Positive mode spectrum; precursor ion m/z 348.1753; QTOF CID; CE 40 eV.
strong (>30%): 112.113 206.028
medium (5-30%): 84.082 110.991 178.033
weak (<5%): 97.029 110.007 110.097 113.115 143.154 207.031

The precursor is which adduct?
[M+H]+
Provide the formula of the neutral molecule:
C18H25N3O2S
In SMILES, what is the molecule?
CCN1CCC(N(C)C(=O)Cc2nc(-c3ccsc3)oc2C)CC1
